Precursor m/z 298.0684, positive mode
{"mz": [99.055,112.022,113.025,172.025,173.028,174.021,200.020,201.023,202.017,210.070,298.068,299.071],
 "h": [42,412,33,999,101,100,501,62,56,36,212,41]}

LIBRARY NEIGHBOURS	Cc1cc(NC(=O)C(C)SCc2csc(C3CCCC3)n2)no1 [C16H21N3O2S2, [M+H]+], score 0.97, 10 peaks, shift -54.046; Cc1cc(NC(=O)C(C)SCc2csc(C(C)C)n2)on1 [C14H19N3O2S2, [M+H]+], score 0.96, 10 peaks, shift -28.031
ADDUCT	[M+H]+
CANDIDATE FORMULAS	C12H15N3O2S2 (+1.9 ppm), C14H16ClNO2S (+7.1 ppm), C7H15F3NO6P (+7.5 ppm); 52 CHNOPSFCl formulas within 10 ppm
FORMULA	C12H15N3O2S2
FRAGMENTS	200.020 C8H10NOS2+; 172.025 C7H10NS2+; 112.022 C5H6NS+
SMILES	n1oc(NC(=O)C(C)SCc2csc(C)n2)cc1C
INSTRUMENT	Bruker timsTOF Pro 2
COLLISION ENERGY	20 eV
CCS	162.9
